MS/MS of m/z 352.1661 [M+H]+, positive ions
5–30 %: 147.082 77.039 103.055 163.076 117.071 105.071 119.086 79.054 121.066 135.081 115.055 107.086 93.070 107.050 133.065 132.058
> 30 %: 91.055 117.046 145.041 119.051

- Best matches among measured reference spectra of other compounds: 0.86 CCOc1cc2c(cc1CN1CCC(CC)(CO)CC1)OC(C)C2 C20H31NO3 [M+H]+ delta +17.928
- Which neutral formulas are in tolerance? C12H23ClFN7O2 (+0.7 ppm), C20H21N3O3 (+1.5 ppm), C17H28ClF2NS (-3.1 ppm), C10H19F6N7 (-5.1 ppm); 53 CHNOPSFCl formulas within 10 ppm
- Formula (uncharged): C20H21N3O3
- Anyone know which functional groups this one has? amide, benzene ring, imidazole
- Give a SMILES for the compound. CCOc1cc2c(cc1CNC(=O)c1ccc3[nH]cnc3c1)OC(C)C2
- Proposed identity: N-[(5-ethoxy-2-methyl-2,3-dihydro-1-benzofuran-6-yl)methyl]-1H-1,3-benzodiazole-5-carboxamide
- Which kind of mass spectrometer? Bruker timsTOF Pro 2
- Energy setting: 60 eV
- CCS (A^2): 190.7
